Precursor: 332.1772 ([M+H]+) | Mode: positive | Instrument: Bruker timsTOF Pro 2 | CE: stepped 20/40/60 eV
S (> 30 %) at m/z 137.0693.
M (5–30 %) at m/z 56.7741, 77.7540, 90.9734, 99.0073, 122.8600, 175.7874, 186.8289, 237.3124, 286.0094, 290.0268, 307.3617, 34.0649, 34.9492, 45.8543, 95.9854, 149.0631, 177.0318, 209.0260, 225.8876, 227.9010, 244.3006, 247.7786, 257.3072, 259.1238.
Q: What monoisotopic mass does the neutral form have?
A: 331.1696
Q: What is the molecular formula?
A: C18H22FN3O2
Q: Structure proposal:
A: CC(C)c1cc(C(=O)NC2(c3cccc(F)c3)CCOCC2)n[nH]1
